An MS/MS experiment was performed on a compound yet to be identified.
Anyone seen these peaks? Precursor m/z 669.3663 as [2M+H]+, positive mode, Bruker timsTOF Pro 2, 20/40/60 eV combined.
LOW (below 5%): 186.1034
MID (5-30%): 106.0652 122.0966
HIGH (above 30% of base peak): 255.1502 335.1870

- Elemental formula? C20H22N4O
- Propose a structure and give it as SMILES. c1(NCc2ncc[nH]2)ccc(CC(=O)N(CC)c2ccccc2)cc1
